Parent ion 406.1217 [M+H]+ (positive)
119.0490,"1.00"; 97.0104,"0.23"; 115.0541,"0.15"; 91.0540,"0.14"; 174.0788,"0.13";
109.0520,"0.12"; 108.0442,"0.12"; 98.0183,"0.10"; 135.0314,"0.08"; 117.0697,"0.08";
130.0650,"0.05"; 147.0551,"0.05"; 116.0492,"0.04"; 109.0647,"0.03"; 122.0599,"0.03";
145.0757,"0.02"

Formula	C22H19N3O3S
Precursor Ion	C22H20N3O3S+
Smiles	Cc1ccccc1-c1nnc(COc2ccc(NC(=O)Cc3cccs3)cc2)o1
Name	N-(4-{[5-(2-METHYLPHENYL)-1,3,4-OXADIAZOL-2-YL]METHOXY}PHENYL)-2-(THIOPHEN-2-YL)ACETAMIDE
Instrument	Orbitrap ID-X
Collision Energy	NCE 60%
